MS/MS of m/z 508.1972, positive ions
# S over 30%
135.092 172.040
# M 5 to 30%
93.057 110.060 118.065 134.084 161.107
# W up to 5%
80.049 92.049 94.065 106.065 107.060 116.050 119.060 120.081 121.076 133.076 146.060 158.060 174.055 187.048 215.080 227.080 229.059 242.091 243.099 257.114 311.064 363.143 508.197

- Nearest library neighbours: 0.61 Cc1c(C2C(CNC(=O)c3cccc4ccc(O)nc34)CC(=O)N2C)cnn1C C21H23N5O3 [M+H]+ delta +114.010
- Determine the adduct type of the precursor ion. [M+H]+
- Formula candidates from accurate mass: C12H28F6N9O4P (-1.3 ppm), C27H24F3N5O2 (+3.4 ppm), C15H34ClN7O8S (+4.2 ppm); 153 CHNOPSFCl formulas within 5 ppm
- what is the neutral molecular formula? C27H24F3N5O2
- Is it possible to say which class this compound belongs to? Benzene and substituted derivatives / Anilides
- Known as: SPHINX31
- Structural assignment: O=C(Nc1cc(C(F)(F)F)ccc1N1CCN(Cc2ccccn2)CC1)c1ccc(-c2ccncc2)o1
- Instrument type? Orbitrap ID-X
- CE: NCE 45%
